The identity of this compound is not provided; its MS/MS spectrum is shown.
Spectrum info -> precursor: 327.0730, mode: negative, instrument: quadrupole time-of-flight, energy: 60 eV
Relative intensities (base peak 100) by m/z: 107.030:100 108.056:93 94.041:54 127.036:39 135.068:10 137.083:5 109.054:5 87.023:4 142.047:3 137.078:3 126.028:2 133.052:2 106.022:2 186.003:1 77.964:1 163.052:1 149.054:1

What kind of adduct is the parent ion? [M-H]-. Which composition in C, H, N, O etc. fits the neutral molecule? C13H14F2N4O2S. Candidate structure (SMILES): Cc1cc(F)c(S(=O)(=O)N2CCC(c3nnc[nH]3)C2)cc1F.
